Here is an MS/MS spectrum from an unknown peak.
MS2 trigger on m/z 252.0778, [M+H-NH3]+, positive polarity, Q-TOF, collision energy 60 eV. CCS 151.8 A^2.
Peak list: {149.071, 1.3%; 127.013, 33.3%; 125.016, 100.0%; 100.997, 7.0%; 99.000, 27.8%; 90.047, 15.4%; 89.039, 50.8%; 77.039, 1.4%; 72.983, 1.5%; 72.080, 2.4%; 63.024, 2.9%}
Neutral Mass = 268.0979
Precursor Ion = C13H15ClNO2+
Fragments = 125.016 C7H6Cl+, 90.047 C7H6+, 89.039 C7H5+
Diagnostic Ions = 125.016 = chlorobenzyl
Formula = C13H17ClN2O2
Rdbe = 6
Groups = amide; benzene ring; aryl chloride
Smiles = CC(C)(CNC(=O)Cc1ccccc1Cl)C(N)=O
Name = 3-[2-(2-chlorophenyl)acetamido]-2,2-dimethylpropanamide
